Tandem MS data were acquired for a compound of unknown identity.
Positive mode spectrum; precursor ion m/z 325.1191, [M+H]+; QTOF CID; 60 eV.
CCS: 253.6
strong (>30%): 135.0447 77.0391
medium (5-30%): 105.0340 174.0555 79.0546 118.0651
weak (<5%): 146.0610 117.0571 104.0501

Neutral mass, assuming [M+H]+: 325.1191 - 1.0073 = 324.1118 Da.
Tolerance 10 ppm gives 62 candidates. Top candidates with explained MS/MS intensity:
C11H16N8O2S +0.4 ppm, 100%
C15H17FN2O5 -1.0 ppm, 100%
C18H16N2O4 +2.5 ppm, 100%
Result: C18H16N2O4 (+2.5 ppm, RDBE 12). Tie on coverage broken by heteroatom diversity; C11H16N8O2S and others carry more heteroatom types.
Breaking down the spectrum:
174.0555 C10H8NO2+, loss of C8H9NO2
135.0447 C8H7O2+, loss of C10H10N2O2; methylenedioxybenzyl or methoxybenzoyl
105.0340 C7H5O+, loss of C11H12N2O3; benzoyl
79.0546 C6H7+, loss of C12H10N2O4
77.0391 C6H5+, loss of C12H12N2O4; phenyl
Compound: N-[(1,3-dioxaindan-5-yl)methyl]-2-oxo-1,2,3,4-tetrahydroquinoline-6-carboxamide. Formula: C18H16N2O4. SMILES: O=C1CCc2cc(C(=O)NCc3ccc4c(c3)OCO4)ccc2N1.
